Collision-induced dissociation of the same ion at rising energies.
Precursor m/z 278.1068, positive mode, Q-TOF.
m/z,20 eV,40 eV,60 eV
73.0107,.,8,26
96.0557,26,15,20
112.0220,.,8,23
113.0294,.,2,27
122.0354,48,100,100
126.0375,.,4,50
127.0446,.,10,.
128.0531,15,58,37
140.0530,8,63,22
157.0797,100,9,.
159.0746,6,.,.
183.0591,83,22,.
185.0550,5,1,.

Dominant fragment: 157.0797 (C7H13N2S+) at low energy, 122.0354 (C5H4N3O+) at high energy.
PRECURSOR_TYPE:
[M+H]+
What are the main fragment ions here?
183.0591 C8H11N2OS+; 157.0797 C7H13N2S+; 140.0530 C7H10NS+; 128.0531 C6H10NS+; 127.0446 C6H9NS+; 126.0375 C6H8NS+; 122.0354 C5H4N3O+; 113.0294 C5H7NS+
Top-ranked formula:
C12H15N5OS
Resolved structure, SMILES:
Cc1cnc(C(C)CNC(=O)Nc2cccnn2)s1
